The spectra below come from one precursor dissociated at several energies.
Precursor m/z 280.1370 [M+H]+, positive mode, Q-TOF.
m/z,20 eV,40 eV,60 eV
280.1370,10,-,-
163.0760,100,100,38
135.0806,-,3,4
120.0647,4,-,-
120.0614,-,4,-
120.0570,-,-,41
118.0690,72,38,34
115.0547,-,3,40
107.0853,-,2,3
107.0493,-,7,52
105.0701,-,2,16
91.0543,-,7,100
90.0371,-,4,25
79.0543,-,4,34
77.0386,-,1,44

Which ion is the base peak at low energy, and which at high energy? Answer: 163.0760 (C10H11O2+) and 91.0543 (C7H7+), respectively.
{"fragments": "163.0760 C10H11O2+; 120.0570 C8H8O+; 118.0690 C5H12NS+; 115.0547 C9H7+; 105.0701 C8H9+; 91.0543 C7H7+; 90.0371 C3H8NS+; 79.0543 C6H7+", "formula": "C15H21NO2S", "smiles": "O=C(c1cc(C(C)C)ccc1O)N1CCCSCC1"}
